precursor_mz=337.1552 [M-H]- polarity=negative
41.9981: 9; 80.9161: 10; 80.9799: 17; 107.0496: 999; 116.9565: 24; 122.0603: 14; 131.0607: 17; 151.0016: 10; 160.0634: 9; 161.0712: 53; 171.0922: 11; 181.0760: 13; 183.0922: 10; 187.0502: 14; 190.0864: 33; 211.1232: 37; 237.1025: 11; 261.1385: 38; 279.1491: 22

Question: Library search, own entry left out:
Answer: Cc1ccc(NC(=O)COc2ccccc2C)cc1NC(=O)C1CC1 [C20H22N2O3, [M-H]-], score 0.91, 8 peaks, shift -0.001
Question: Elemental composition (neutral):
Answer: C20H22N2O3
Question: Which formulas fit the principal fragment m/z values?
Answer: 211.1232 C14H15N2-, 161.0712 C9H9N2O-, 107.0496 C7H7O-
Question: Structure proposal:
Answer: Cc1cccc(OCC(=O)Nc2cccc(NC(=O)C3CC3)c2C)c1
Question: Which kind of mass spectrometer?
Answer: Orbitrap ID-X
Question: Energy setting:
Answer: NCE 60%
